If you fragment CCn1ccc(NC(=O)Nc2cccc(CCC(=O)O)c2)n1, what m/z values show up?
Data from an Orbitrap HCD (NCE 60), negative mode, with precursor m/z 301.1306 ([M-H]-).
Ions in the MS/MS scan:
164.0722[7] [C9H10NO2-];
146.0614[14] [C9H8NO-];
120.0820[11] [C8H10N-];
118.0665[24] [C8H8N-];
81.0332[35] [C3H3N3-];
41.9983[100] [CNO-]
